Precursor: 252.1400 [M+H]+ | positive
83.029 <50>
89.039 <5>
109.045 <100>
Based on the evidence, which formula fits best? C14H18FNO2. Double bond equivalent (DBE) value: 6. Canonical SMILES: CC1CCN(Cc2ccccc2F)C(C(=O)O)C1. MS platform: Bruker timsTOF Pro 2. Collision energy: 60 eV. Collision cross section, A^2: 152.9.
